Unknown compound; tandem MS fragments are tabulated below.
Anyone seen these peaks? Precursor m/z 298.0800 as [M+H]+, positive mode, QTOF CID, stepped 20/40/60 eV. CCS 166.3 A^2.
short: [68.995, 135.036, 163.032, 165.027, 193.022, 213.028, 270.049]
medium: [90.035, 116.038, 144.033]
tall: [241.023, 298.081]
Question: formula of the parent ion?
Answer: C13H11F3N3O2+
Question: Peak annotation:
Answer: 241.023 C10H4F3N2O2+, 213.028 C9H4F3N2O+
Question: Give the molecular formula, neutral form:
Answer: C13H10F3N3O2
Question: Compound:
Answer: 3-[4-(azetidine-1-carbonyl)phenyl]-5-(trifluoromethyl)-1,2,4-oxadiazole
Question: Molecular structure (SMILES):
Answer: O=C(c1ccc(-c2noc(C(F)(F)F)n2)cc1)N1CCC1
